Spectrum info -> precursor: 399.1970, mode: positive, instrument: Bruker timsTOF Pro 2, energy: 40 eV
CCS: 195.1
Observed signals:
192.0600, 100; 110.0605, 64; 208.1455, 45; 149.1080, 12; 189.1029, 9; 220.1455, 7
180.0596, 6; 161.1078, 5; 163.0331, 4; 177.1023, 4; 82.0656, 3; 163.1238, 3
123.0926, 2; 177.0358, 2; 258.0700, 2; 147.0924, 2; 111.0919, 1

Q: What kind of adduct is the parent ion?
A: [M+H]+
Q: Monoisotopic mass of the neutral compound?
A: 398.1889
Q: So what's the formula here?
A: C20H26N6OS
Q: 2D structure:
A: s1c(CC)cc2c(NCC3CC(=O)N(C)C3c3c(C)nn(C)c3C)ncnc12
